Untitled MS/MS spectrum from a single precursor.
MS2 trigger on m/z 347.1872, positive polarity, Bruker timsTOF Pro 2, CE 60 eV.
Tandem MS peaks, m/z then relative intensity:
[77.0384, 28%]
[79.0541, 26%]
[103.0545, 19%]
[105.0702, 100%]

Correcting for [M+H]+, the parent compound comes out at 347.1872 - 1.0073 = 346.1799 Da.
45 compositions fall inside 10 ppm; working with C21H22N4O (+1.6 ppm; RDBE 13).
Product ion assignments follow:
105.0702 C8H9+, loss of C13H14N4O
103.0545 C8H7+, loss of C13H16N4O
79.0541 C6H7+, loss of C15H16N4O
77.0384 C6H5+, loss of C15H18N4O; phenyl
Substructures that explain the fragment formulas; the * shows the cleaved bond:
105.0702 *Cc1cccc(C)c1
103.0545 *Cc1cccc(C)c1
79.0541 *c1cccc(*)c1
77.0384 *c1cccc(*)c1
The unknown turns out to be 2-butyl-6-[(3-methylphenyl)methyl]-5H,6H-[1,2,4]triazolo[1,5-c]quinazolin-5-one; its formula is C21H22N4O and its SMILES is CCCCc1nc2c3ccccc3n(Cc3cccc(C)c3)c(=O)n2n1.
